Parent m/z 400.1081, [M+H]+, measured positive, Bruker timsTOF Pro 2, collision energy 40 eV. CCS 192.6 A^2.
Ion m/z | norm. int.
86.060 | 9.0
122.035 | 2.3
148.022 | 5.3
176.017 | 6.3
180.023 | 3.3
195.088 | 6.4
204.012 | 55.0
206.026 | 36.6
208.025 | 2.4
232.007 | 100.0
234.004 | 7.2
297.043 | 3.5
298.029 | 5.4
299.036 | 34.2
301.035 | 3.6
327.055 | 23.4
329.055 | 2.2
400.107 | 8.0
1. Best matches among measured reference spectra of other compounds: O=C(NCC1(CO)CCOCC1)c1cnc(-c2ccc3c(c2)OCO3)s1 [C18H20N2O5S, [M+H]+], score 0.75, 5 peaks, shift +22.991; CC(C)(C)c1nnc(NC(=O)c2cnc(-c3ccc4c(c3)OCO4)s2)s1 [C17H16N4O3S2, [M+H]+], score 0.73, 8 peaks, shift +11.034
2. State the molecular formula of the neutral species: C18H17N5O4S
3. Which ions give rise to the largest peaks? 232.007 C11H6NO3S+; 206.026 C10H8NO2S+; 204.012 C10H6NO2S+
4. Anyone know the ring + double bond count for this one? 13
5. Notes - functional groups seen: amide; benzene ring; pyrazole; thiazole
6. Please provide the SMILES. CN(C)C(=O)Cn1cc(NC(=O)c2cnc(-c3ccc4c(c3)OCO4)s2)cn1
7. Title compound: 2-(1,3-dioxaindan-5-yl)-N-{1-[(dimethylcarbamoyl)methyl]-1H-pyrazol-4-yl}-1,3-thiazole-5-carboxamide
